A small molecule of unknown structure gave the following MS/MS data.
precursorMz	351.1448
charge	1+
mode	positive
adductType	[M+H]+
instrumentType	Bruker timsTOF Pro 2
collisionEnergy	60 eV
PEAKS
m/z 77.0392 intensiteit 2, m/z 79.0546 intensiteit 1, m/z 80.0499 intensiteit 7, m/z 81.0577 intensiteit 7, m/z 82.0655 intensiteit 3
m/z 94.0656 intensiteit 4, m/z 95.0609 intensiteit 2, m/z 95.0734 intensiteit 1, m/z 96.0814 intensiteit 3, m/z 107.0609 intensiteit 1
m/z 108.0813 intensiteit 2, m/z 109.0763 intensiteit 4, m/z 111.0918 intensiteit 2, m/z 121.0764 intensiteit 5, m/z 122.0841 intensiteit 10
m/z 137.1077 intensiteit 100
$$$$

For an [M+H]+ ion, the uncharged species has mass 351.1448 - 1.0073 = 350.1375 Da.
Mass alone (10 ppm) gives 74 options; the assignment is C14H18F4N4O2, error +2.7 ppm, RDBE 6.
Can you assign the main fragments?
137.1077 C8H13N2+, loss of C6H6F4N2O2
122.0841 C7H10N2+, loss of C7H9F4N2O2
121.0764 C7H9N2+, loss of C7H10F4N2O2
109.0763 C6H9N2+, loss of C8H10F4N2O2
94.0656 C6H8N+, loss of C8H11F4N3O2
80.0499 C5H6N+, loss of C9H13F4N3O2
Substructures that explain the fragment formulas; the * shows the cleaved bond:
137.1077 *C(C)c1c(C)nn(C)c1C
109.0763 *c1c(C)nn(C)c1C
Conclusion: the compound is Cc1nn(C)c(C)c1C(C)c1nc(COCC(F)(F)C(F)F)no1, formula C14H18F4N4O2.
